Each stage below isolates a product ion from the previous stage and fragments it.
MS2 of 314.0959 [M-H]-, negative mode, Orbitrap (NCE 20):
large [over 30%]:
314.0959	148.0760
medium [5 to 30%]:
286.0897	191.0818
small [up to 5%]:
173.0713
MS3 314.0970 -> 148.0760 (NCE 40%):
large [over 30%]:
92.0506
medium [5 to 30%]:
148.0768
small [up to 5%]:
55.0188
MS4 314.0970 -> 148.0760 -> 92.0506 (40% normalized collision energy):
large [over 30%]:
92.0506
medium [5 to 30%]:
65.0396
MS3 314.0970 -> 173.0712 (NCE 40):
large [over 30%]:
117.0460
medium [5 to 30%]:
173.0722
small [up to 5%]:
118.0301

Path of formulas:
C16H16N3O2S- -(C7H6N2OS)-> C9H10NO- -(C3H4O)-> C6H6N-
C16H16N3O2S- -(C6H7NOS)-> C10H9N2O-
FORMULA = C16H17N3O2S
SMILES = CCC(=O)Nc1ccc(C(=O)NN=Cc2sccc2C)cc1
